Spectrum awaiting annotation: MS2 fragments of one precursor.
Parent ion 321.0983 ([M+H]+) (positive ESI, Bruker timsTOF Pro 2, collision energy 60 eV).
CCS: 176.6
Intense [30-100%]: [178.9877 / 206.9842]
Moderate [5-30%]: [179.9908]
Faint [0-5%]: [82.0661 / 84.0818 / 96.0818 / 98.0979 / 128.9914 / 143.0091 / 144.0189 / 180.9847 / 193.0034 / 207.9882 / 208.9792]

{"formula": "C14H16ClF3N2O", "smiles": "CN1CCC(CNC(=O)c2cc(Cl)cc(C(F)(F)F)c2)C1", "name": "3-chloro-N-[(1-methylpyrrolidin-3-yl)methyl]-5-(trifluoromethyl)benzamide"}
